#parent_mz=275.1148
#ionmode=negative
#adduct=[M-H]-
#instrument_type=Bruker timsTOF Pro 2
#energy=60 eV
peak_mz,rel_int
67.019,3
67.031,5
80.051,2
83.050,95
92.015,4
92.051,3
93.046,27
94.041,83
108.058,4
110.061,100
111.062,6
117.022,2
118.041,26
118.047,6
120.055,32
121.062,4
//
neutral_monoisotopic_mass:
276.1222
Possible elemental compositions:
C11H18F2N4S (+0.2 ppm), C13H16N4O3 (-0.6 ppm), C8H17ClN8O (+2.5 ppm), C8H16F4N4O2 (+4.1 ppm); 18 CHNOPSFCl formulas within 10 ppm
Which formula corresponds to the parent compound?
C13H16N4O3
Peak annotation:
118.041 C6H4N3-; 110.061 C6H8NO-; 94.041 C4H4N3-; 93.046 C5H5N2-; 83.050 C5H7O-
Precursor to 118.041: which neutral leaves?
C7H11NO3
Structure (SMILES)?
O=C(O)C1(C(=O)N2CCN(c3cccnn3)CC2)CC1
Substance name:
1-[4-(pyridazin-3-yl)piperazine-1-carbonyl]cyclopropane-1-carboxylic acid
